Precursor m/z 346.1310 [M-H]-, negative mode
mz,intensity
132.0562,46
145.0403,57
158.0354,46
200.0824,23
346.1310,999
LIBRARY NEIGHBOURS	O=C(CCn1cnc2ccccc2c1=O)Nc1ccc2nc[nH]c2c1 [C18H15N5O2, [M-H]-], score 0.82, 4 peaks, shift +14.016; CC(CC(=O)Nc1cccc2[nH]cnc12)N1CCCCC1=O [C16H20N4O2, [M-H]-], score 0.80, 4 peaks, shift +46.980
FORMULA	C19H17N5O2
FRAGMENTS	158.0354 C8H4N3O-, 145.0403 C8H5N2O-, 132.0562 C7H6N3-
SMILES	CCC(C(=O)Nc1nc2ccccc2[nH]1)n1cnc2ccccc2c1=O
NAME	N-(1H-benzimidazol-2-yl)-2-(4-oxoquinazolin-3(4H)-yl)butanamide
INSTRUMENT	Orbitrap ID-X
COLLISION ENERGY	NCE 20
